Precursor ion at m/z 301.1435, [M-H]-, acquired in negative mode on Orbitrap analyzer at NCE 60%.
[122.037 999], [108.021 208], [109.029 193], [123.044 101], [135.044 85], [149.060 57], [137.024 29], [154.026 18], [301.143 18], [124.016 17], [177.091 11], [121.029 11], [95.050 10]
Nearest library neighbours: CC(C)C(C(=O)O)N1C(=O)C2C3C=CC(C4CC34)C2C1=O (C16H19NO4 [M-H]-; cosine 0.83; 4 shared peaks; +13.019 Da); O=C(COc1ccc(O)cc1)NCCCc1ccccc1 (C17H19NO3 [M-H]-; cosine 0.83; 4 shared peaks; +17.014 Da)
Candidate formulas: C11H19FN6O3 (+1.7 ppm), C8H20F2N6O4 (-2.1 ppm), C18H22O4 (-3.4 ppm), C10H24ClFN4O3 (-4.4 ppm); 13 CHNOPSFCl formulas within 5 ppm
What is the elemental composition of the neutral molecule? C18H22O4
Class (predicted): Lignans, neolignans and related compounds / Dibenzylbutane lignans
Exam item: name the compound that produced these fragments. Masoprocol
Q: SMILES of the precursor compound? CC(Cc1ccc(O)c(O)c1)C(C)Cc1ccc(O)c(O)c1
